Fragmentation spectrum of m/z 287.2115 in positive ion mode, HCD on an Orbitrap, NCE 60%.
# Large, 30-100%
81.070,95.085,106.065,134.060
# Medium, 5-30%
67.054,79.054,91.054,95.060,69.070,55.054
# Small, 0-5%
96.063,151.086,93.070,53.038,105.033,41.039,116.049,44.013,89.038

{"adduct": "[M+H]+", "formula": "C18H26N2O", "smiles": "NC(=O)c1ccc(CNC2CCCCC23CCCC3)cc1"}
